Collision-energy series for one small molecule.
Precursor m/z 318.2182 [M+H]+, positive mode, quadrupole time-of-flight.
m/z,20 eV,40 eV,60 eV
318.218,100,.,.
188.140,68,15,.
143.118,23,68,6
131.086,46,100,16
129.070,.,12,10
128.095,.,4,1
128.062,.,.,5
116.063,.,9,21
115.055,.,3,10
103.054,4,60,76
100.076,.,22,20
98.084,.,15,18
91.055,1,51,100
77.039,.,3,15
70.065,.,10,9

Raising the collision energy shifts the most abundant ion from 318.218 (C18H28N3O2+) to 91.055 (C7H7+).
Formula	C18H27N3O2
Smiles	O=C(CN1CCN(CCO)CC1)NC1(c2ccccc2)CCC1
